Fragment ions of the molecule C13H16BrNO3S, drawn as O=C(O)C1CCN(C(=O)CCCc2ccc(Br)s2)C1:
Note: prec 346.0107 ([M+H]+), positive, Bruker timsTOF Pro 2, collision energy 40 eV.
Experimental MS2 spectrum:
| m/z | rel. int. | ion |
|---|---|---|
| 97.011 | 66 | C5H5S+ |
| 98.061 | 591 | C5H8NO+ |
| 116.071 | 439 | C5H10NO2+ |
| 123.027 | 729 | C7H7S+ |
| 134.019 | 223 | C8H6S+ |
| 137.007 | 68 |  |
| 151.022 | 83 | C8H7OS+ |
| 152.030 | 146 | C8H8OS+ |
| 174.922 | 999 | C5H4BrS+ |
| 184.098 | 117 | C9H14NO3+ |
| 202.953 | 164 | C7H8BrS+ |
| 230.948 | 323 | C8H8BrOS+ |
Collision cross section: 166.7
